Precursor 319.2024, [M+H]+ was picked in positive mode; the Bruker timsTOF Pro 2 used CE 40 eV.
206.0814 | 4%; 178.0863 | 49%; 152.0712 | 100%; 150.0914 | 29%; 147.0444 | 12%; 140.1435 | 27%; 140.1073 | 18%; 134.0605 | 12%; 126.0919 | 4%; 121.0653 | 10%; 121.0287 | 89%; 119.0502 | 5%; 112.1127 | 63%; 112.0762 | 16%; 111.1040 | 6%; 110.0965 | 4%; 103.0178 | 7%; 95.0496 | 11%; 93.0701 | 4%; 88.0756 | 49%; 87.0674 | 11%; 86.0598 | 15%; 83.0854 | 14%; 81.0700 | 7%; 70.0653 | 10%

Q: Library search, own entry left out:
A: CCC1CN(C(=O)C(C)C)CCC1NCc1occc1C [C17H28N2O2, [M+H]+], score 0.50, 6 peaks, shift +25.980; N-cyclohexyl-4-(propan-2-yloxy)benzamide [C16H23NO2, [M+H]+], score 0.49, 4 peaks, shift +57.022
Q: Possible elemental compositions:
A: C18H26N2O3 (+2.5 ppm), C13H27ClN6O (+5.1 ppm), C13H24F2N6O (-8.9 ppm), C15H27F5O (-9.7 ppm); 17 CHNOPSFCl formulas within 10 ppm
Q: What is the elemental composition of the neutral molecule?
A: C18H26N2O3
Q: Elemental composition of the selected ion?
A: C18H27N2O3+
Q: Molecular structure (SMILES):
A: CNC(=O)c1ccc(OC(C)C(=O)N(C)C2CCCCC2)cc1
Q: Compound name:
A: 4-{1-[cyclohexyl(methyl)carbamoyl]ethoxy}-N-methylbenzamide
